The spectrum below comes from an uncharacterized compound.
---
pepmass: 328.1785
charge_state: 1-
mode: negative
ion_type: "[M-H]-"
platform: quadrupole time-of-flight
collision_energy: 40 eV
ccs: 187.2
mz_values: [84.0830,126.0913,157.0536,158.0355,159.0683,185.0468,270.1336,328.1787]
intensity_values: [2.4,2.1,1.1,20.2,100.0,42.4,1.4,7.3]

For [M-H]- the neutral molecule weighs 328.1785 + 1.0073 = 329.1858.
Formula: C17H23N5O2, +1.8 ppm, RDBE 9 (one of 26 candidates at 10 ppm).
Taking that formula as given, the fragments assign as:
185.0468 C9H5N4O-, loss of C8H17NO
159.0683 C8H7N4-, loss of C9H15NO2
Compound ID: 2,2,6,6-tetramethyl-N-[6-(1H-pyrazol-1-yl)pyridin-3-yl]morpholine-4-carboxamide; molecular formula C17H23N5O2; SMILES CC1(C)CN(C(=O)Nc2ccc(-n3cccn3)nc2)CC(C)(C)O1
